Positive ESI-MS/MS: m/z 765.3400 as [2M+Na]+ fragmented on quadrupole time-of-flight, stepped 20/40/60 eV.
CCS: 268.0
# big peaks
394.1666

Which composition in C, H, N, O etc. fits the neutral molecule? C19H22FN5O2.
